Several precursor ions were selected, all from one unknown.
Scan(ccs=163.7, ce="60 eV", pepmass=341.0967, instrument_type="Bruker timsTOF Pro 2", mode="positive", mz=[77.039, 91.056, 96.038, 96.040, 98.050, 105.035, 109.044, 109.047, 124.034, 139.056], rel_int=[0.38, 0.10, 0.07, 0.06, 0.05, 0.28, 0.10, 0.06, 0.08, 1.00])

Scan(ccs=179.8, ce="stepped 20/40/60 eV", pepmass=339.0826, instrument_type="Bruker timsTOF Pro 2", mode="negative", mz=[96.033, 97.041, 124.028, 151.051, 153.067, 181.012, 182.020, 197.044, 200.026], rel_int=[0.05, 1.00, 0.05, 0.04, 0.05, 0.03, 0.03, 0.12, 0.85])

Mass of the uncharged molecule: 340.0894 from 341.0967 as [M+H]+; 340.0899 from 339.0826 as [M-H]-.
- MolecularFormula: C15H17FN2O4S
- For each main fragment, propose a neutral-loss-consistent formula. from the [M-H]- precursor, 200.026 C7H8N2O3S-; 197.044 C10H10FOS-; 153.067 C7H9N2O2-; 151.051 C7H7N2O2-; 96.033 C4H4N2O-
- Report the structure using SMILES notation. COc1ccc(CS(=O)C(C)C(=O)Nc2cc(C)no2)cc1F
